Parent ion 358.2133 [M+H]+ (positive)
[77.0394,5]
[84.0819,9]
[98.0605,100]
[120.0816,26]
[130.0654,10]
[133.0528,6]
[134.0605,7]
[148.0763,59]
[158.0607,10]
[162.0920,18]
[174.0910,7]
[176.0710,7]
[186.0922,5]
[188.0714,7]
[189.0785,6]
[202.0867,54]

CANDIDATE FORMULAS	C20H27N3O3 (+2.2 ppm), C18H29F2N3S (+2.8 ppm), C18H26F3N3O (+9.0 ppm); 41 CHNOPSFCl formulas within 10 ppm
FORMULA	C20H27N3O3
SMILES	Cc1ccc2c(c1)OCCN2C(=O)C1CCCN(C(=O)N2CCCC2)C1
INSTRUMENT	Bruker timsTOF Pro 2
COLLISION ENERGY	60 eV
CCS	187.3
